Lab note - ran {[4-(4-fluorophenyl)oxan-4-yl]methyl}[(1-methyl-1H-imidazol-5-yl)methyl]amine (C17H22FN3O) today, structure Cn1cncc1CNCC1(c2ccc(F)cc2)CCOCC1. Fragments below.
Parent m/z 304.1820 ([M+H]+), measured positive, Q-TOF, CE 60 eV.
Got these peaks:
[[95.0606, 100] C5H7N2+, [96.0681, 87] C5H8N2+, [135.0618, 52] C9H8F+, [166.0801, 15]]
CCS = 191.2
